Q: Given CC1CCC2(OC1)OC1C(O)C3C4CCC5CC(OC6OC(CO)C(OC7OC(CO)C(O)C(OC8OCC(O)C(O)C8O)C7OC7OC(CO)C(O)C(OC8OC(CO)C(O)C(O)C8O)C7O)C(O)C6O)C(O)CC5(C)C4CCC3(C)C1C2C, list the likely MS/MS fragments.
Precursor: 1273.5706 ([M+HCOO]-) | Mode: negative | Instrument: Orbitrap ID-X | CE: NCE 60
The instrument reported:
71.013 79
73.029 17
83.013 19
85.029 76
87.008 22
89.024 31
95.013 31
97.029 19
99.009 11
101.024 89
113.024 100
161.045 20
